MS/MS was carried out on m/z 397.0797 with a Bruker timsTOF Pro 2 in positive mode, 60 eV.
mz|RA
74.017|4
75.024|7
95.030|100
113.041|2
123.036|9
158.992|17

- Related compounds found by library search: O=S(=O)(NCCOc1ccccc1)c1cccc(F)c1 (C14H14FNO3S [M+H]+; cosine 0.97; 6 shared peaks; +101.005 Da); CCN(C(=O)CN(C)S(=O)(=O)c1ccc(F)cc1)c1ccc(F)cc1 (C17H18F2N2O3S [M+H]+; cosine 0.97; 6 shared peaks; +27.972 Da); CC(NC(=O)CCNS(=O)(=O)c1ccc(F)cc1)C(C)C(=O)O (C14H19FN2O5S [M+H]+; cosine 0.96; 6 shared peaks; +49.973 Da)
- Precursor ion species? [M+H]+
- Enter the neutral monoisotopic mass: 396.0711
- Possible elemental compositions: C18H18ClFN2O3S (+3.4 ppm), C15H22Cl2F4OS (+5.0 ppm), C16H17F4O5P (-6.4 ppm); 222 CHNOPSFCl formulas within 10 ppm
- Empirical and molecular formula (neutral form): C18H18ClFN2O3S
- MS2 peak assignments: 158.992 C6H4FO2S+; 95.030 C6H4F+
- Proposed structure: CN(CC(=O)N1CCCc2cccc(Cl)c21)S(=O)(=O)c1ccc(F)cc1
